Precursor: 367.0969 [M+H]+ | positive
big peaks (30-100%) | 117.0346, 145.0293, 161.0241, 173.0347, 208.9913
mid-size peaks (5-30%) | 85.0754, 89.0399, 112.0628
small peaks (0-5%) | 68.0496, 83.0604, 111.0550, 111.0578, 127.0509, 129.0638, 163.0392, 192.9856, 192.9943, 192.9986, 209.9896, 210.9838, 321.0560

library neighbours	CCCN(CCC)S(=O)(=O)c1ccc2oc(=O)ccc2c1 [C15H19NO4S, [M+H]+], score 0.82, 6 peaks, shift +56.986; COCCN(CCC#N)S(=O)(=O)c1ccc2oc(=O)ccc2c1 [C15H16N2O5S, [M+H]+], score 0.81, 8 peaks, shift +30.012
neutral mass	366.0886
candidate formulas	C16H24ClFO2S2 (+1.6 ppm), C16H18N2O6S (+2.9 ppm), C12H9F3N10O (-4.6 ppm), C18H19ClO6 (+7.1 ppm), C21H18O4S (-8.1 ppm); 145 CHNOPSFCl formulas within 10 ppm
formula	C16H18N2O6S
fragments	208.9913 C9H5O4S+; 145.0293 C9H5O2+; 117.0346 C8H5O+; 112.0628 C5H8N2O+; 111.0550 C5H7N2O+; 85.0754 C4H9N2+
smiles	CCOC(=O)N1CCN(S(=O)(=O)c2ccc3oc(=O)ccc3c2)CC1
name	ethyl 4-[(2-oxo-2H-chromen-6-yl)sulfonyl]piperazine-1-carboxylate
instrument	Bruker timsTOF Pro 2
collision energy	40 eV
ccs	180.7
